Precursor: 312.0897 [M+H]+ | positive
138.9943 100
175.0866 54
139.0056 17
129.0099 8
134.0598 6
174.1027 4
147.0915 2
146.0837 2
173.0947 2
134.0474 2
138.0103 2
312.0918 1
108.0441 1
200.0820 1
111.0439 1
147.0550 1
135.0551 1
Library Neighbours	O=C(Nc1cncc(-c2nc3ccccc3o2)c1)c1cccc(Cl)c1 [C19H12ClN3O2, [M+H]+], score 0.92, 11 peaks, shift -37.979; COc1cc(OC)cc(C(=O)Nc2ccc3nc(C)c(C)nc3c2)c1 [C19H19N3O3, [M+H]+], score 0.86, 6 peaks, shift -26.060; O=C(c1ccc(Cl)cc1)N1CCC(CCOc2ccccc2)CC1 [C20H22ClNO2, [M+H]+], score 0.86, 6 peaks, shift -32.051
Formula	C17H14ClN3O
Fragments	174.1027 C10H12N3+; 138.9943 C7H4ClO+
Name	4-chloro-N-(2,3-dimethyl-6-quinoxalinyl)benzamide
Smiles	Cc1nc2ccc(NC(=O)c3ccc(Cl)cc3)cc2nc1C
Instrument	Orbitrap ID-X
Collision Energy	60% (normalized)
